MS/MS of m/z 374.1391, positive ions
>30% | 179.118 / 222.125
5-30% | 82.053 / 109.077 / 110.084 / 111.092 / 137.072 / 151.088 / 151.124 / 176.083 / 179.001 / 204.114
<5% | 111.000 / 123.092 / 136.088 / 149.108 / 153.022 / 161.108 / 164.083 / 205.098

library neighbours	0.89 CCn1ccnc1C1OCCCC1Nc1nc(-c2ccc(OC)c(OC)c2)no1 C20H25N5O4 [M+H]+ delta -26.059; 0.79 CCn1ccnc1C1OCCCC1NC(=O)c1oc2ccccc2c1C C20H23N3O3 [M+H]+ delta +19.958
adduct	[M+H]+
formula	C18H20ClN5O2
fragments	204.114 C11H14N3O+, 179.118 C10H15N2O+, 179.001 C8H4ClN2O+, 176.083 C9H10N3O+, 137.072 C7H9N2O+, 111.092 C6H11N2+, 110.084 C6H10N2+, 109.077 C6H9N2+
smiles	CCn1ccnc1C1OCCCC1Nc1nc(-c2cccc(Cl)c2)no1
instrument	Bruker timsTOF Pro 2
collision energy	40 eV
ccs	188.4
